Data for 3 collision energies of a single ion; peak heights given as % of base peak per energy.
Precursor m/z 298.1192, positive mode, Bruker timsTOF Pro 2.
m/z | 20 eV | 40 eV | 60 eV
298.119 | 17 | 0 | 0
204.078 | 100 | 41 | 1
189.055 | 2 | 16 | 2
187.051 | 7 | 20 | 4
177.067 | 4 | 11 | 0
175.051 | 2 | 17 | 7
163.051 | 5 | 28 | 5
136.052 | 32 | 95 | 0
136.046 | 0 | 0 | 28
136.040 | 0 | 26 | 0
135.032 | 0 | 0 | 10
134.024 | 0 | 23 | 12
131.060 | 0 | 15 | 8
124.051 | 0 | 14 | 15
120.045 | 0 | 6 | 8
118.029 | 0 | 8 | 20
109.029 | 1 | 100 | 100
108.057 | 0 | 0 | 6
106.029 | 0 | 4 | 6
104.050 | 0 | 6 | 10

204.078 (C10H10N3O2+) rules the low-energy spectrum, and 109.029 (C6H5O2+) rules the high-energy one.
- Determine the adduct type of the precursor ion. [M+H]+
- MS2 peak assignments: 204.078 C10H10N3O2+, 187.051 C10H7N2O2+, 175.051 C9H7N2O2+, 124.051 C5H6N3O+, 109.029 C6H5O2+
- Best-fit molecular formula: C16H15N3O3
- Assigned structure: Cn1cc(NC(=O)c2occc2COc2ccccc2)cn1
